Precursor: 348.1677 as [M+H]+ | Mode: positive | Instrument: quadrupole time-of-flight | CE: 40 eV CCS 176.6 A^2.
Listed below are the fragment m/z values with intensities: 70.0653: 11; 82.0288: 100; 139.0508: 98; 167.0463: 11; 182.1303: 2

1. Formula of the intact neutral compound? C16H21N5O4
2. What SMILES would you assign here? C(C(=O)N1CCCC1c1noc(C(C)C)n1)n1ccc(=O)n(C)c1=O
